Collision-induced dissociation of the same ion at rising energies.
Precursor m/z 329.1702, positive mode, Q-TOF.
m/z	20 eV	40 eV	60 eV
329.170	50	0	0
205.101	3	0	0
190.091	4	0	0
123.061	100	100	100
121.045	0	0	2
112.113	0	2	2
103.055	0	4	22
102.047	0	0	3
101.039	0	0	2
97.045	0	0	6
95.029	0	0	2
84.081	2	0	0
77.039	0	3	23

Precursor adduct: [M+H]+. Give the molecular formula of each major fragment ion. 123.061 C8H8F+; 103.055 C8H7+; 77.039 C6H5+. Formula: C16H25FN2O2S. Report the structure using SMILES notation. C1CC(NCc2ccc(F)c(C)c2)C(CC)CN1S(C)(=O)=O.
